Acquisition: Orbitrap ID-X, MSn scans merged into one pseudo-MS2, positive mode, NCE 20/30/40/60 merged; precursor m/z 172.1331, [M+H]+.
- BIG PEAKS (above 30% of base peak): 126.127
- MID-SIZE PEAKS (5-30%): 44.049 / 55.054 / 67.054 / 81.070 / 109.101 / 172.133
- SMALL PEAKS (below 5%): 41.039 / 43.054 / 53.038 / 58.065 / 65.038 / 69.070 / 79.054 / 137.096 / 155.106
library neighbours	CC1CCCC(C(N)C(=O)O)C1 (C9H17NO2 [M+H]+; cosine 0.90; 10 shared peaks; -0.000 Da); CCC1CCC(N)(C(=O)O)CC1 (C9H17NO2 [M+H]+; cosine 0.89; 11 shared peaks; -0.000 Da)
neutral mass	171.1259
candidate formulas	C9H17NO2 (-0.6 ppm)
formula	C9H17NO2
fragments	126.127 C8H16N+; 109.101 C8H13+; 81.070 C6H9+; 79.054 C6H7+; 67.054 C5H7+; 55.054 C4H7+; 44.049 C2H6N+; 41.039 C3H5+
neutral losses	CH2O2 (formic acid (or H2O + CO)) to 126.127
name	2-amino-2-cyclohexylpropanoic acid
smiles	CC(N)(C(=O)O)C1CCCCC1
